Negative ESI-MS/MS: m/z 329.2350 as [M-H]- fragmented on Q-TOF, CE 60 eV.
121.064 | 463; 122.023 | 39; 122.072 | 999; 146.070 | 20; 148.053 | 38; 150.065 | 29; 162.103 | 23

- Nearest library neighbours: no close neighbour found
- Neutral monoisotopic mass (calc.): 330.2420
- Which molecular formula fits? C19H30N4O
- The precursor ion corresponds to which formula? C19H29N4O-
- Product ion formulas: 148.053 C7H6N3O-, 122.072 C6H8N3-, 121.064 C8H9O-
- Library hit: 1-(cyclohexylmethyl)-1-cyclopropyl-3-(5-cyclopropyl-1-ethyl-1H-pyrazol-3-yl)urea
- Tentative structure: C(C)n1nc(NC(=O)N(CC2CCCCC2)C2CC2)cc1C1CC1
